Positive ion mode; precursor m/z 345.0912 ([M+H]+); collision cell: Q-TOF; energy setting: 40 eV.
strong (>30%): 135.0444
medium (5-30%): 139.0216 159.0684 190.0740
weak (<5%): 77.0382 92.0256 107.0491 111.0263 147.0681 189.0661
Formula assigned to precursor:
C17H17N2O4S+
Are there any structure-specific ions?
77.0382 = phenyl
Chemical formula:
C17H16N2O4S
List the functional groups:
methoxy, benzene ring
Annotated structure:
COc1ccc(-c2nc(CS(=O)(=O)c3cccc(C)c3)no2)cc1
